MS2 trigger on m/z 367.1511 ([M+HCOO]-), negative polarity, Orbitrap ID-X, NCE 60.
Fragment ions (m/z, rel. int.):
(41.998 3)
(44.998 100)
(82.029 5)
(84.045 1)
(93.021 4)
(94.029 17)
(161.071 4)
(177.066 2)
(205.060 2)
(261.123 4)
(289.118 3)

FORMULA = C16H22N2O5
SMILES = COC(=O)CCCNC(=O)c1ccnc(OC2CCOCC2)c1
